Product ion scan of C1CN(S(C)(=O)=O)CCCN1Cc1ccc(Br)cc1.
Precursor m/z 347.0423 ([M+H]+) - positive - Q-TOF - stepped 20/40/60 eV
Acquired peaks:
89.0392 12 C7H5+
90.0470 24 C7H6+
98.0846 8 C5H10N2+
168.9655 100 C7H6Br+
177.0696 4 C6H13N2O2S+
347.0431 36 C13H20BrN2O2S+
